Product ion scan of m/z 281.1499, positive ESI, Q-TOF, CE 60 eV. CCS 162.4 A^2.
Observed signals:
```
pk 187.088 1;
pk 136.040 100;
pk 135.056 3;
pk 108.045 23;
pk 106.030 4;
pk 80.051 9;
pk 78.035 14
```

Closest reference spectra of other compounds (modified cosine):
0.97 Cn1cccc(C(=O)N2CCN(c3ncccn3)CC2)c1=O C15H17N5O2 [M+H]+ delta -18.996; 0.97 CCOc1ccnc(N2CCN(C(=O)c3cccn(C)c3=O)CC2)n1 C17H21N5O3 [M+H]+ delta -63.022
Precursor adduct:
[M+H]+
Formula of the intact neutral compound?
C14H20N2O4
Fragment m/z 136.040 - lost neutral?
C7H15NO2
Structure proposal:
CCC(CC)(CNC(=O)c1cccn(C)c1=O)C(=O)O
